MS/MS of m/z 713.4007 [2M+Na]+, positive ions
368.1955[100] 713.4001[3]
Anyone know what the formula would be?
C19H27N3O3
Which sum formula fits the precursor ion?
C38H54N6NaO6+
Instrument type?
Bruker timsTOF Pro 2
Which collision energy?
20 eV
Collision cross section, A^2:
255.0
